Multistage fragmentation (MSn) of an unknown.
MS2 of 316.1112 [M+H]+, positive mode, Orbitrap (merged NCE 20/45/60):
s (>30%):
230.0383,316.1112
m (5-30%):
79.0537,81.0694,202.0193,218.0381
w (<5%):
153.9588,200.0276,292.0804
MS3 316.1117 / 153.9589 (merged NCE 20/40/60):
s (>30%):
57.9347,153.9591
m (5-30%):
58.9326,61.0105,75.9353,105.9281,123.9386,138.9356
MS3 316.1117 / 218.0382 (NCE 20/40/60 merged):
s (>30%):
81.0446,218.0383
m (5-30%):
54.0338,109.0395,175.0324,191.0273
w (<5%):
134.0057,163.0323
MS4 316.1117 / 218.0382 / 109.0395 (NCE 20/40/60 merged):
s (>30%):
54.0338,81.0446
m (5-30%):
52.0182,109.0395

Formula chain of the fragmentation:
C16H18N3O2S+, minus C6H10O gives C10H8N3OS+
{"formula": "C16H17N3O2S", "smiles": "O=c1c2cc(-c3cccs3)nn2ccn1CC1CCCOC1", "name": "5-[(oxan-3-yl)methyl]-2-(thiophen-2-yl)-4H,5H-pyrazolo[1,5-a]pyrazin-4-one"}
